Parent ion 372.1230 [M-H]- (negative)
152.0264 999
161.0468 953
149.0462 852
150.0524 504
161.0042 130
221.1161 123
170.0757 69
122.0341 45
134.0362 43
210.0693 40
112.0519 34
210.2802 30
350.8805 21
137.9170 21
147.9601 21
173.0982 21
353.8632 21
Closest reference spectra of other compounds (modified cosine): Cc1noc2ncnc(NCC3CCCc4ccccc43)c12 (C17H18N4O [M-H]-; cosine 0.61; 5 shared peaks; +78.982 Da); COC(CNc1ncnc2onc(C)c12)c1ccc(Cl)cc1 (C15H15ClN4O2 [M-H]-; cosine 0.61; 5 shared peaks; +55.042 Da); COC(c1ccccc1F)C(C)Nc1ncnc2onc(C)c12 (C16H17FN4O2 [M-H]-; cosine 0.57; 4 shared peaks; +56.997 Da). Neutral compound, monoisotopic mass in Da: 373.1306. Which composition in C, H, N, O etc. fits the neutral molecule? C18H20ClN5O2. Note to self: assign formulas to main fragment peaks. 161.0468 C7H5N4O-, 152.0264 C8H7ClN-, 149.0462 C6H5N4O-. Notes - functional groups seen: tertiary amine; benzene ring; morpholine; pyrimidine; aryl chloride. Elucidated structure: Cc1noc2ncnc(NCC(c3cccc(Cl)c3)N3CCOCC3)c12. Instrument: Bruker timsTOF Pro 2. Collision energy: 40 eV. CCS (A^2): 196.1.
